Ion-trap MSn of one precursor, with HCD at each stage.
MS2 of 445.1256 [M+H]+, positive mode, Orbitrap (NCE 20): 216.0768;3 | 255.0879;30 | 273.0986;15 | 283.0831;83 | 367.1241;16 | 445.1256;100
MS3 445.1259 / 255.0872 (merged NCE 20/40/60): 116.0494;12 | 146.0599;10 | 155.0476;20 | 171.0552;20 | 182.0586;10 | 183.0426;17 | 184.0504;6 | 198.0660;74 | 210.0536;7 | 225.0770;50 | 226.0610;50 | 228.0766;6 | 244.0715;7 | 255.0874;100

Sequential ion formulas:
C22H17N6O5+, minus C9H6N2O3 gives C13H11N4O2+
{"formula": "C22H16N6O5", "smiles": "COc1ccc(-n2ncc3c(=O)n(Cc4nc(-c5ccc6c(c5)OCO6)no4)cnc32)cc1"}
